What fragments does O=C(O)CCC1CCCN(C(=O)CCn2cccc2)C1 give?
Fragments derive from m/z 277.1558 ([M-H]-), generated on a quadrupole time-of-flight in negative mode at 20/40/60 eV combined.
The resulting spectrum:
* 66.0355 -> 0.10 <C4H4N->
* 156.1023 -> 0.43 <C8H14NO2->
* 166.1225 -> 0.03 <C10H16NO->
* 210.1131 -> 1.00 <C11H16NO3->
* 277.1565 -> 0.76 <C15H21N2O3->
